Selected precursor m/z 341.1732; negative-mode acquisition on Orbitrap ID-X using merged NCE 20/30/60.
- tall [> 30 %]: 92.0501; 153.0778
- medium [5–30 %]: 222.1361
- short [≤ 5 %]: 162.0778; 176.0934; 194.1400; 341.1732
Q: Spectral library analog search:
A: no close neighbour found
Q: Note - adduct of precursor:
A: [M-H]-
Q: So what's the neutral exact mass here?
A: 342.1804
Q: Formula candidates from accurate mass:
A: C17H22N6O2 (+0.2 ppm), C9H24ClFN10O (-0.7 ppm), C13H27FN2O7 (+0.7 ppm), C15H27N4O3P (-4.7 ppm); 22 CHNOPSFCl formulas within 5 ppm
Q: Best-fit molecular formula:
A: C17H22N6O2
Q: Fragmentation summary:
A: 222.1361 C10H16N5O-; 162.0778 C7H8N5-; 92.0501 C6H6N-
Q: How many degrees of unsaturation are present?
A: 10
Q: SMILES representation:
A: N(C(=O)Nc1cnc(N2CCOCC2)nc1N(C)C)c1ccccc1
